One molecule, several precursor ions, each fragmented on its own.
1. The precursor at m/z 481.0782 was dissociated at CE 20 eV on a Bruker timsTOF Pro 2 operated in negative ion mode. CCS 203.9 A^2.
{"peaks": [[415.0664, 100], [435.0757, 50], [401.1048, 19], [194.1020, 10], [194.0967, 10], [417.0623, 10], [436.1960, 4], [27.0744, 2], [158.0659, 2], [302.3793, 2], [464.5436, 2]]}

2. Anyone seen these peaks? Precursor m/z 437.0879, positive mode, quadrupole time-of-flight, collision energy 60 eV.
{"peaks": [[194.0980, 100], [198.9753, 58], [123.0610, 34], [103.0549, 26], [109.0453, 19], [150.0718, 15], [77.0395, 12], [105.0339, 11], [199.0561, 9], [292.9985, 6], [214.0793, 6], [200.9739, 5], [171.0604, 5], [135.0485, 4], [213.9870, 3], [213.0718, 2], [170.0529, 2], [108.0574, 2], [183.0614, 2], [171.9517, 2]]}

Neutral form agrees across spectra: 436.0800 from 481.0782 as [M+HCOO]-; 436.0806 from 437.0879 as [M+H]+.
Question: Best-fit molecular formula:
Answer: C20H22BrFN2O3
Question: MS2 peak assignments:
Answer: from the [M+H]+ precursor, 198.9753 C8H8BrO+, 194.0980 C11H13FNO+, 150.0718 C9H9FN+, 109.0453 C7H6F+, 105.0339 C7H5O+
Question: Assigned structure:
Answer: C1COCCN1C(C(=O)NCc1ccc(OC)c(Br)c1)c1ccccc1F
